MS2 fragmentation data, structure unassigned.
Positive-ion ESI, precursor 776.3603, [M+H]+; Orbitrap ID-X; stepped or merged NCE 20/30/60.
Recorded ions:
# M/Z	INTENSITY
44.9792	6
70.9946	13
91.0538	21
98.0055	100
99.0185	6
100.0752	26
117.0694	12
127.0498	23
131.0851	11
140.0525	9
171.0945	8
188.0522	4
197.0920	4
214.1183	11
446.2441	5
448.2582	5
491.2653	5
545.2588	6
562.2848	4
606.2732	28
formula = C40H53N7O5S2
class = Organic acids and derivatives > Carboxylic acids and derivatives > Amino acids, peptides, and analogues
name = Cobicistat
smiles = c1ccc(CC(CCC(Cc2ccccc2)NC(=O)OCc2cncs2)NC(=O)C(CCN2CCOCC2)NC(=O)N(C)Cc2csc(C(C)C)n2)cc1
